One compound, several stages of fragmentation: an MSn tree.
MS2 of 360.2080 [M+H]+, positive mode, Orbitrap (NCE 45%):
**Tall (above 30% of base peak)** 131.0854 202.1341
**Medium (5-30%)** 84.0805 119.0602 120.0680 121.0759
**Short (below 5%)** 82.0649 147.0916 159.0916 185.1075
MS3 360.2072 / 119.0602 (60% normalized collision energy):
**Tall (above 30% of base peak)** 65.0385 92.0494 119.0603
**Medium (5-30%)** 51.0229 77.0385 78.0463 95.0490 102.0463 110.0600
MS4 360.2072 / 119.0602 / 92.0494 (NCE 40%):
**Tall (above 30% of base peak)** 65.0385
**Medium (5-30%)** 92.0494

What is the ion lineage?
C23H26N3O+, minus C16H19NO gives C7H7N2+, minus CHN gives C6H6N+
Question: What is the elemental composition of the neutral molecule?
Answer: C23H25N3O
Question: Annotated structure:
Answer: c12ccccc1C(C(=O)N1CCC(c3c[nH]c4ncccc34)CC1)CCC2
